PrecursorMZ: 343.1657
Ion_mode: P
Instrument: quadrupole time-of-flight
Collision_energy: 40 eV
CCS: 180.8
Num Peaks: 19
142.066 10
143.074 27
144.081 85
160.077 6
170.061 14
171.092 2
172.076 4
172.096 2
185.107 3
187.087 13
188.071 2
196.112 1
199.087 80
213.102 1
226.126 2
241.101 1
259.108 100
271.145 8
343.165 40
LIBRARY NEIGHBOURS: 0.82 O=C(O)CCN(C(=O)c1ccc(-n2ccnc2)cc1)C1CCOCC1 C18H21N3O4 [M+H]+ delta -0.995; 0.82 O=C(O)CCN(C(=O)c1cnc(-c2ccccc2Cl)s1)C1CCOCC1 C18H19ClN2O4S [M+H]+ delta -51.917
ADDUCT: [M+H]+
NEUTRAL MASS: 342.1580
CANDIDATE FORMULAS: C19H22N2O4 (+1.4 ppm), C13H24F2N2O6 (-5.3 ppm), C9H21ClF2N10 (-6.7 ppm), C16H26N2O4S (-8.5 ppm), C22H24ClF (+9.8 ppm); 58 CHNOPSFCl formulas within 10 ppm
FORMULA: C19H22N2O4
FRAGMENTS: 259.108 C14H15N2O3+; 199.087 C12H11N2O+; 144.081 C10H10N+
SMILES: Cc1cc(C(=O)N(CCC(=O)O)C2CCOCC2)c2ccccc2n1
NAME: 3-[1-(2-methylquinolin-4-yl)-N-(oxan-4-yl)formamido]propanoic acid
